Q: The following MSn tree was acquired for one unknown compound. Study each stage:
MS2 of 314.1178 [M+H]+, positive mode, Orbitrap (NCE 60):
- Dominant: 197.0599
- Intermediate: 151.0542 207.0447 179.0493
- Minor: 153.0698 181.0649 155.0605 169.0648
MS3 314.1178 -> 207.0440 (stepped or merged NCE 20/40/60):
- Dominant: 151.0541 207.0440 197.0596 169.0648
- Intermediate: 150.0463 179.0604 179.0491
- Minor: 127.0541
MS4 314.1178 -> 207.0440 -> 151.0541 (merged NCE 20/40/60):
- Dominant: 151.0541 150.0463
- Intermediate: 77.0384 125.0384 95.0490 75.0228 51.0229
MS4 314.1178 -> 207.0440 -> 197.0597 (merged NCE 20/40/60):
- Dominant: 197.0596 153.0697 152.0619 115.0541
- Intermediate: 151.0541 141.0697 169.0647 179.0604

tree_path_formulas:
C21H16NO2+ -(C7H9N)-> C14H7O2+ -(C2O2)-> C12H7+
1. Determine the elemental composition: C21H15NO2
2. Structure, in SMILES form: Cc1ccc(NC(=O)c2cccc3c2-c2ccccc2C3=O)cc1
